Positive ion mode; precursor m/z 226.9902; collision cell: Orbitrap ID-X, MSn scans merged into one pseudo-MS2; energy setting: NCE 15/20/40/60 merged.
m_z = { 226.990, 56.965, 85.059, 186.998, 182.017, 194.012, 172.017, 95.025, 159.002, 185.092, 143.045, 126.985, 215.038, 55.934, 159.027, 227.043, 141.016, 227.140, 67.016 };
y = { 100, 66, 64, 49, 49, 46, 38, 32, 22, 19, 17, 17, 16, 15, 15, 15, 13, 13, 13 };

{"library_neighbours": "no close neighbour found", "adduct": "[M+Na]+", "neutral_mass": "204.0010", "formula": "C7H9O3PS", "fragments": "186.998 C7H8O2PS+; 159.002 C6H8OPS+; 126.985 C5H3O2S+", "rdbe": "4", "groups": "carboxylic acid; thiophene", "smiles": "O=P(C)(C)c1ccc(C(=O)O)s1", "name": "5-(Dimethylphosphoryl)thiophene-2-carboxylic acid"}
